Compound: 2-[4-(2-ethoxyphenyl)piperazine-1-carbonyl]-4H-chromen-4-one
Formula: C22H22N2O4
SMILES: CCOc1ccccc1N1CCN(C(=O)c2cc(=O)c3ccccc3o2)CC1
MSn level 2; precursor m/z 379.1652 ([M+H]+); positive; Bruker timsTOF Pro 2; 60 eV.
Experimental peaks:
89.039 , 100 C7H5+
120.045 , 66 C7H6NO+
169.053 , 57 C11H7NO+
134.061 , 34 C8H8NO+
225.080 , 32 C14H11NO2+
101.039 , 28 C8H5+
91.054 , 25 C7H7+
147.045 , 24 C9H7O2+
136.076 , 22 C8H10NO+
118.066 , 18 C8H8N+
197.049 , 16 C12H7NO2+
122.060 , 16 C7H8NO+
